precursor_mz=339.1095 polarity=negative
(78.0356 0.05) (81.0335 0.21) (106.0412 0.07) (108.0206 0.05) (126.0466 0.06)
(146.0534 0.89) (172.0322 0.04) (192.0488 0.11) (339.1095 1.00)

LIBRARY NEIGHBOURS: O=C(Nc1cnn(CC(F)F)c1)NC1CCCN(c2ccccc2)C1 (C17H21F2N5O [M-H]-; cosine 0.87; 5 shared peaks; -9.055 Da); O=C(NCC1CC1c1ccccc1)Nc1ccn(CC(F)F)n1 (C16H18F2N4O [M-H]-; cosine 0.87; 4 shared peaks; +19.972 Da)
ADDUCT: [M-H]-
NEUTRAL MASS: 340.1169
CANDIDATE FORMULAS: C15H18F2N4OS (-0.5 ppm), C12H22FN2O6P (-9.3 ppm), C18H14F2N4O (+9.4 ppm); 71 CHNOPSFCl formulas within 10 ppm
FORMULA: C15H18F2N4OS
FRAGMENTS: 192.0488 C10H10NOS-; 172.0322 C6H4F2N3O-; 146.0534 C5H6F2N3-; 126.0466 C5H5FN3-; 108.0206 C4H2N3O-; 106.0412 C5H4N3-; 81.0335 C5H5O-
SMILES: CCC1c2ccsc2CCN1C(=O)Nc1ccn(CC(F)F)n1
INSTRUMENT: Bruker timsTOF Pro 2
COLLISION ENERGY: 20/40/60 eV combined
CCS: 183.6
